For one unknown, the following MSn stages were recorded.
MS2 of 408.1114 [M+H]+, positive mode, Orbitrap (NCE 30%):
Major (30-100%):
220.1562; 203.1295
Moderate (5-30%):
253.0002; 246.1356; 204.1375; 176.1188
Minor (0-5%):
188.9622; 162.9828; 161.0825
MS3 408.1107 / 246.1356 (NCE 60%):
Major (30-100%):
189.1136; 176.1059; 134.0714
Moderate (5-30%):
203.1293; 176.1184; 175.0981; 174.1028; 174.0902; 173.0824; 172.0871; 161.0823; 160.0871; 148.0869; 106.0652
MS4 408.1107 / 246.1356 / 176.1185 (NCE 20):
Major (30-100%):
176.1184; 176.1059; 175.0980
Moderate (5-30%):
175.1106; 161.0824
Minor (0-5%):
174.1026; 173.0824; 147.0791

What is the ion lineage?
C17H20Cl2N7O+, minus C5H4Cl2N2 gives C12H16N5O+, minus C2H2N2O gives C10H14N3+
Deduce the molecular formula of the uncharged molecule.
C17H19Cl2N7O
Classification:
Pyrazolopyridines
Resolved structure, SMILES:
Cc1nn(C)c2nc(NNC(=O)Nc3cc(Cl)nc(Cl)c3)cc(C(C)C)c12
